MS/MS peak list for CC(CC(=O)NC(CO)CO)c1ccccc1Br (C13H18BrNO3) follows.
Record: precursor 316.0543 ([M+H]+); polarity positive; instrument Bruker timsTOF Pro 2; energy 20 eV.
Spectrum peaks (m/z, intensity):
Big peaks: 74.061 [C3H8NO+],92.071 [C3H10NO2+],182.981 [C8H8Br+],184.979,298.045 [C13H17BrNO2+]. Mid-size peaks: 196.996 [C9H10Br+],316.056 [C13H19BrNO3+]. Small peaks: 168.965 [C7H6Br+].
